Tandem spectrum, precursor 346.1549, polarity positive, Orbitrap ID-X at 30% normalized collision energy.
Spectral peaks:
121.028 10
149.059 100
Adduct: [M+H]+
State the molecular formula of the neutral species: C21H19N3O2
Any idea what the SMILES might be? c1cc(OCC)ccc1C(=O)NN=C(c1ccccc1)c1ccccn1
